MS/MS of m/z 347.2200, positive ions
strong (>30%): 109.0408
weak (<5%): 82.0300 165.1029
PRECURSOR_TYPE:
[M+H]+
Give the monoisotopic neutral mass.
346.2117
Candidate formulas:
C15H31N4O3P (-1.9 ppm), C17H26N6O2 (+2.9 ppm), C22H26N4 (-8.7 ppm); 28 CHNOPSFCl formulas within 10 ppm
Which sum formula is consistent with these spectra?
C17H26N6O2
How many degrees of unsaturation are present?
8
Connectivity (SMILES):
Cc1c(C(=O)N2CCCC(O)(Cn3ccnn3)C2)cnn1CC(C)C
Which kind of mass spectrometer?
Bruker timsTOF Pro 2
Energy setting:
60 eV
CCS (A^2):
183.8
